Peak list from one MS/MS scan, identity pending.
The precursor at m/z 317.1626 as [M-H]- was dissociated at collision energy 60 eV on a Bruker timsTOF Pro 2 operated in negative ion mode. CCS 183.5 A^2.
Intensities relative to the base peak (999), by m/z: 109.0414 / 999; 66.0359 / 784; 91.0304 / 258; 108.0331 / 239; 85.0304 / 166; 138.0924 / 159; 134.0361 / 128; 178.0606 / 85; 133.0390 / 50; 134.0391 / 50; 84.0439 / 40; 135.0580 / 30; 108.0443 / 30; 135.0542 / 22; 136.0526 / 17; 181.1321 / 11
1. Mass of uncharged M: 318.1692
2. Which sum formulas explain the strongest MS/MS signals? 109.0414 C5H5N2O-; 91.0304 C5H3N2-; 66.0359 C4H4N-
3. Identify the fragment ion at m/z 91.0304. C5H3N2-
4. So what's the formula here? C16H22N4O3
5. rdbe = 8
6. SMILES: CC1(C)CN(C(=O)C2CC2)CCN1C(=O)c1cc(C(N)=O)c[nH]1
